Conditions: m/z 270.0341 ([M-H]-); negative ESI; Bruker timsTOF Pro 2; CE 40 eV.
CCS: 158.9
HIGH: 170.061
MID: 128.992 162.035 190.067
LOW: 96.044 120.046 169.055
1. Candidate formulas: C12H11ClFNO3 (+0.8 ppm), C10H13ClF3NS (+1.6 ppm), C9H12ClF2NO4 (-3.4 ppm), C13H6FN3O3 (+7.6 ppm), C11H8F3N3S (+8.4 ppm); 33 CHNOPSFCl formulas within 10 ppm
2. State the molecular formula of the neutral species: C12H11ClFNO3
3. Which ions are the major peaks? 190.067 C11H9FNO-; 170.061 C11H8NO-; 128.992 C6H3ClF-
4. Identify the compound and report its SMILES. O=C(O)C1CCCN1C(=O)c1ccc(F)c(Cl)c1
